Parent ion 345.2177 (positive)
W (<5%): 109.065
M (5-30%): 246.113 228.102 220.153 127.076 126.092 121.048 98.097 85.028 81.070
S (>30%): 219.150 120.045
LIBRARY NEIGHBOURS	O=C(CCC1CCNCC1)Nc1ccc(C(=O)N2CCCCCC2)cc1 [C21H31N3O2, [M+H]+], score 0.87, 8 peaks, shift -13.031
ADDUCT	[M+H]+
NEUTRAL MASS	344.2100
CANDIDATE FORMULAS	C20H28N2O3 (+1.3 ppm), C15H31F3N2OS (-1.4 ppm), C10H26F2N8O3 (+2.4 ppm), C16H32F3O2P (+3.6 ppm); 27 CHNOPSFCl formulas within 10 ppm
FORMULA	C20H28N2O3
PRECURSOR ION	C20H29N2O3+
FRAGMENTS	219.150 C13H19N2O+, 127.076 C7H11O2+, 120.045 C7H6NO+, 85.028 C4H5O2+, 81.070 C6H9+
GROUPS	amide, benzene ring
NAME	N-[4-(azepane-1-carbonyl)phenyl]-3-(oxolan-2-yl)propanamide
SMILES	O=C(CCC1CCCO1)Nc1ccc(C(=O)N2CCCCCC2)cc1
INSTRUMENT	Bruker timsTOF Pro 2
COLLISION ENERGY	40 eV
CCS	193.1
